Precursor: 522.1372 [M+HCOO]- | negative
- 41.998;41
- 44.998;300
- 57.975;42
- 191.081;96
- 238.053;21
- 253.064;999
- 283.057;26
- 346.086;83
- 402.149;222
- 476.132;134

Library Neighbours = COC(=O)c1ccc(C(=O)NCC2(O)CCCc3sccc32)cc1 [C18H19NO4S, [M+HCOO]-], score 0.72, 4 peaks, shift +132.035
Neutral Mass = 477.1392
Formula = C22H27N3O5S2
Fragments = 476.132 C22H26N3O5S2-, 253.064 C11H13N2O3S-, 57.975 CNS-
Neutral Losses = CH2O2 (formic acid from the adduct) to 476.132
Diagnostic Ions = 41.998 = cyanate
Smiles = CCCCN1C(SCC(=O)NCc2cccc(OC)c2OC)=NS(=O)(=O)c2ccccc21
Instrument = Orbitrap ID-X
Collision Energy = stepped or merged NCE 15/20/60
